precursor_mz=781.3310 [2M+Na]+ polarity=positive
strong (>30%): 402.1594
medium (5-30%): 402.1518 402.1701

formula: C22H22FN3O2
precursor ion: C44H44F2N6NaO4+
instrument: Bruker timsTOF Pro 2
collision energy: 40 eV
ccs: 276.9
